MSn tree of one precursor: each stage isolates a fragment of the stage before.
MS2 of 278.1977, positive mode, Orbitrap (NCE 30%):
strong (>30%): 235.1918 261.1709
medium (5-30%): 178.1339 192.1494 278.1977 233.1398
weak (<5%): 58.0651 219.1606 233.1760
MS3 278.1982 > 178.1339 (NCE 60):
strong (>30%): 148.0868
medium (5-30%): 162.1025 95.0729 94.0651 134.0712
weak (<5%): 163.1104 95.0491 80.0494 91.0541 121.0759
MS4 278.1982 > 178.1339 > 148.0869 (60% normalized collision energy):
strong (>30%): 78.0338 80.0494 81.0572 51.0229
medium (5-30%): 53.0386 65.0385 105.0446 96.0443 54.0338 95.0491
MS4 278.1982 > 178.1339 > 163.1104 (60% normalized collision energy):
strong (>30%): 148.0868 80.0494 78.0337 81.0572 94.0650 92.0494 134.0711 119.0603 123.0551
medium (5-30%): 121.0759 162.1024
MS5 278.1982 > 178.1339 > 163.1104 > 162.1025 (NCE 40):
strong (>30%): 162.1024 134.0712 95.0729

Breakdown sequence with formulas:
C14H24N5O+ -(C4H8N2O)-> C10H16N3+ -(C2H6)-> C8H10N3+
C14H24N5O+ -(C4H8N2O)-> C10H16N3+ -(CH3)-> C9H13N3+ -(H)-> C9H12N3+
Q: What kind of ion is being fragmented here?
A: [M+H]+
Q: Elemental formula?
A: C14H23N5O
Q: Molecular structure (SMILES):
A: CC(C)(C)c1ccnc(N2CCCN(C(N)=O)CC2)n1
